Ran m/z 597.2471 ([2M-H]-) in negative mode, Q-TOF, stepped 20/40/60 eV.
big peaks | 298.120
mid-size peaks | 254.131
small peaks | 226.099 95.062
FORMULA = C16H17N3O3
FRAGMENTS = 298.120 C16H16N3O3-; 254.131 C15H16N3O-
GROUPS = carboxylic acid; amide; benzene ring; pyrazole
SMILES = CCn1cc(C(=O)Nc2ccc(C3CC3C(=O)O)cc2)cn1
